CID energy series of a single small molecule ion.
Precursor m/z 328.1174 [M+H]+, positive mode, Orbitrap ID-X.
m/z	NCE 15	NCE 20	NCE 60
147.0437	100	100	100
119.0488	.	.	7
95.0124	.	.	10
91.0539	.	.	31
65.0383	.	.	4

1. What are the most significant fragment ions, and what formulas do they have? 147.0437 C9H7O2+, 91.0539 C7H7+
2. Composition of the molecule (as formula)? C18H17NO5
3. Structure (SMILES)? c1ccoc1-c1ccc(CNC(=O)COc2ccccc2OC)o1
